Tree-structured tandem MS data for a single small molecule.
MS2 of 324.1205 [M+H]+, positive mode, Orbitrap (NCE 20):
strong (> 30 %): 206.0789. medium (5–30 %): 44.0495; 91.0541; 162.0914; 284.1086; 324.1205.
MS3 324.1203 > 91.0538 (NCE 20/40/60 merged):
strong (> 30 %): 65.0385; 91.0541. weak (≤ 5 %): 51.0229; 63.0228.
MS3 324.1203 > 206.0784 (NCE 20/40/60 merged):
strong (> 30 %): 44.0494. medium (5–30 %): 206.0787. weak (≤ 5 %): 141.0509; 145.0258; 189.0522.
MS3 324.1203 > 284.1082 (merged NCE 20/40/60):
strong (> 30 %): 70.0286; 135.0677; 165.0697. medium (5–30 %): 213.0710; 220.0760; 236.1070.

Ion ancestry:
C17H17F3NO2+ -(C10H10F3NO2)-> C7H7+
C17H17F3NO2+ -(C8H6O)-> C9H11F3NO+
C17H17F3NO2+ -(F2H2)-> C17H15FNO2+
Formula	C17H16F3NO2
Smiles	O=C(Cc1ccccc1)NCCOc1cccc(C(F)(F)F)c1
